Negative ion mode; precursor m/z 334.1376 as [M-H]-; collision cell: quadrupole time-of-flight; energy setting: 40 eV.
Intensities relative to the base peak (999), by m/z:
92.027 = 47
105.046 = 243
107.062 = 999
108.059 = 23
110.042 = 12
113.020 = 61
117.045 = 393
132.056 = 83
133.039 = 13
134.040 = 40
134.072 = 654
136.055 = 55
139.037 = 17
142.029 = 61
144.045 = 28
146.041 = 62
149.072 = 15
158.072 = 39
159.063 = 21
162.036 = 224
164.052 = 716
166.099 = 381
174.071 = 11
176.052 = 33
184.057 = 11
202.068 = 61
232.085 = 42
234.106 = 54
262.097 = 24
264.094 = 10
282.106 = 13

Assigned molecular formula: C17H19F2N3O2. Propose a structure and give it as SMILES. COC1CC(c2ncc[nH]2)N(C(=O)CCc2cccc(F)c2F)C1. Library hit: 3-(2,3-difluorophenyl)-1-[(2S,4R)-2-(1H-imidazol-2-yl)-4-methoxypyrrolidin-1-yl]propan-1-one.
